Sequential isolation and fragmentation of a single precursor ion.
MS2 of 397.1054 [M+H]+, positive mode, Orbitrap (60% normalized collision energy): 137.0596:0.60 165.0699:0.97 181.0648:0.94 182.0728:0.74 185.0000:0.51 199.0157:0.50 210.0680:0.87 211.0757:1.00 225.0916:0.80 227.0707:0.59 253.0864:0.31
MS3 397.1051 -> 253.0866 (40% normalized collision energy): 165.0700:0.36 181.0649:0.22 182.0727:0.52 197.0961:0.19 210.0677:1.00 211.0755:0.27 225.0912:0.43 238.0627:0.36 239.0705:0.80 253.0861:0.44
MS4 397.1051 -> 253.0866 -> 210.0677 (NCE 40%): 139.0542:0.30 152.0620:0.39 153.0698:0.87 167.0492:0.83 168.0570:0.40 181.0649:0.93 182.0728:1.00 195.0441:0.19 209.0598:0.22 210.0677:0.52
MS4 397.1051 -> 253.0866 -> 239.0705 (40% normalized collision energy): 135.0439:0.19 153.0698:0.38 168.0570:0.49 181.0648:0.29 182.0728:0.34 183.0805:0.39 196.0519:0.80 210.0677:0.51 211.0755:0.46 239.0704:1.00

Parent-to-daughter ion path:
C18H22O8P+ -(C2H9O5P)-> C16H13O3+ -(C2H3O)-> C14H10O2+
C18H22O8P+ -(C2H9O5P)-> C16H13O3+ -(CH2)-> C15H11O3+
Assigned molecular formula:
C18H21O8P
Structure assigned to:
Fosbretabulin
Elucidated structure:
COc1ccc(C=Cc2cc(OC)c(OC)c(OC)c2)cc1OP(=O)(O)O
